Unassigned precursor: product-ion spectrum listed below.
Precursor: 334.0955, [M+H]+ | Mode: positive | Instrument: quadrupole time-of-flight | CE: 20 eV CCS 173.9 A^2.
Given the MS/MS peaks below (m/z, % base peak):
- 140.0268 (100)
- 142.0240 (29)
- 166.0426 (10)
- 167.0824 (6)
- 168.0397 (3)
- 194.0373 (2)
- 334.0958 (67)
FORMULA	C16H16ClN3O3
SMILES	Cc1cc(C(=O)N(C)C2CCN(c3ccccc3Cl)C2=O)on1
